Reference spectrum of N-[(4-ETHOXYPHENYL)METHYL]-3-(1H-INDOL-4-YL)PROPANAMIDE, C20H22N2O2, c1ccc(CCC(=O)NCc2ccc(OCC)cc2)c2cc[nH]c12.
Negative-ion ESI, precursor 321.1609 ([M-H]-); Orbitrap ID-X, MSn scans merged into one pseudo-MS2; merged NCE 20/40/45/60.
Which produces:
41.998 : 242; 58.030 : 50; 65.040 : 21; 93.035 : 272; 118.030 : 137; 120.045 : 668; 129.058 : 206; 140.051 : 83; 142.066 : 775; 162.056 : 199; 187.087 : 714; 215.118 : 38; 321.162 : 999
